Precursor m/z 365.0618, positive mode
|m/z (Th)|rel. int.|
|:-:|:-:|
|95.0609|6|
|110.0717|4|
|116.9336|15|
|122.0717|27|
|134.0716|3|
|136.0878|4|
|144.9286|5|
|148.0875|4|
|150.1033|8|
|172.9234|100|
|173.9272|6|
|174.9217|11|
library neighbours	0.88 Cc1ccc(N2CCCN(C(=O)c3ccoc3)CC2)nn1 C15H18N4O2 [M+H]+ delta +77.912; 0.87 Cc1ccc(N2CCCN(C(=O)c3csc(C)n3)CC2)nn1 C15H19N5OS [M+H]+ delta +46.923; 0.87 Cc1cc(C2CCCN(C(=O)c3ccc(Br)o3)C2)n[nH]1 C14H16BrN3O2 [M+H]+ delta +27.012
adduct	[M+H]+
formula	C15H17BrN4O2
precursor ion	C15H18BrN4O2+
fragments	172.9234 C5H2BrO2+, 122.0717 C6H8N3+, 116.9336 C3H2Br+
groups	amide, furan, aryl bromide
smiles	Cc1ccc(N2CCCN(C(=O)c3cc(Br)co3)CC2)nn1
instrument	Bruker timsTOF Pro 2
collision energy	60 eV
ccs	171.3
